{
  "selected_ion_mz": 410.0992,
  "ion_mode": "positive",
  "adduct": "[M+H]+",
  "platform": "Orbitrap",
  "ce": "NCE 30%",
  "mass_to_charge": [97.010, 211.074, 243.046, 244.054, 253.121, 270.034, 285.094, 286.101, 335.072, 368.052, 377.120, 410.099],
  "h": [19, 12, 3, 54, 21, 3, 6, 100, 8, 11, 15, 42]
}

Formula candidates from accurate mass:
C21H19N3O2S2 (+0.1 ppm), C12H21FN7O2PS2 (-0.1 ppm), C12H23Cl2F2N5O2S (+0.4 ppm), C17H22ClF2NO4S (-1.7 ppm); 102 CHNOPSFCl formulas within 5 ppm
Give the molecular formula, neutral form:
C21H19N3O2S2
2D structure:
CC(C)N1C(=O)c2cccnc2Sc2cc(NC(=O)Cc3ccsc3)ccc21
